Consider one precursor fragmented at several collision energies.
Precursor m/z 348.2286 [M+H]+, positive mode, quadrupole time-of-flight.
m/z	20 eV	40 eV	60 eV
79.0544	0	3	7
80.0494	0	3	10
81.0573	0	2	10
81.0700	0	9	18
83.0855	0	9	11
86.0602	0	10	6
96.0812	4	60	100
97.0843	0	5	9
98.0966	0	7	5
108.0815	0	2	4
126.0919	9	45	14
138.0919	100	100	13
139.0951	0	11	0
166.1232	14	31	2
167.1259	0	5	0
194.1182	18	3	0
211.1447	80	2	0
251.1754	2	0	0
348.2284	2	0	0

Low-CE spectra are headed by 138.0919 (C8H12NO+); high-CE spectra are headed by 96.0812 (C6H10N+).
1. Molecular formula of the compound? C19H29N3O3
2. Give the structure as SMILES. Cc1noc(C)c1C(C)(C)NC(=O)C1CCC(NC(=O)C2CC2)CC1
